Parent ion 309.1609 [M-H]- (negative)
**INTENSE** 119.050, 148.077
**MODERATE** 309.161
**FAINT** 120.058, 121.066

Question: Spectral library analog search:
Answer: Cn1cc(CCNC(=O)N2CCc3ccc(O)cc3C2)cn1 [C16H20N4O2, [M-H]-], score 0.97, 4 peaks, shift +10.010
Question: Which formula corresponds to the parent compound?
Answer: C19H22N2O2
Question: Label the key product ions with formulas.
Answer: 148.077 C9H10NO-; 119.050 C8H7O-
Question: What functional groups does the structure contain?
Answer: phenol; urea; benzene ring
Question: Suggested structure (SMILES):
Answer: Cc1cccc(CCNC(=O)N2CCc3ccc(O)cc3C2)c1
Question: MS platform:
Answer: Orbitrap ID-X, MSn scans merged into one pseudo-MS2
Question: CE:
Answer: merged NCE 20/30/40/60
